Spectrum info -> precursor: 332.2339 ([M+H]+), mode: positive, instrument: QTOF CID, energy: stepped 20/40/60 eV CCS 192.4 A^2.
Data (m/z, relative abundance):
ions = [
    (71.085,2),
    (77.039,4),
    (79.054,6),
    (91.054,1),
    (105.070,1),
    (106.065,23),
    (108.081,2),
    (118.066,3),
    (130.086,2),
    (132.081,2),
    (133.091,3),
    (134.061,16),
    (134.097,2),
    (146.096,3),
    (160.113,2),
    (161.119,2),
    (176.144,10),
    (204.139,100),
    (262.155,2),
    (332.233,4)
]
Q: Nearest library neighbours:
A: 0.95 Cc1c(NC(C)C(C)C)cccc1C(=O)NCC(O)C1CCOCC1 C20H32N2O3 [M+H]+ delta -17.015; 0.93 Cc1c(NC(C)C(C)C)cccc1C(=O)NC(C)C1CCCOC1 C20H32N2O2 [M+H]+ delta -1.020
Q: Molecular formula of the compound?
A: C19H29N3O2
Q: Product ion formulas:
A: 204.139 C13H18NO+; 176.144 C12H18N+; 134.061 C8H8NO+; 133.091 C9H11N+; 118.066 C8H8N+; 106.065 C7H8N+; 77.039 C6H5+
Q: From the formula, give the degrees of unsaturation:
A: 7
Q: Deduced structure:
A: Cc1c(NC(C)C(C)C)cccc1C(=O)NC1CCC(=O)N(C)C1
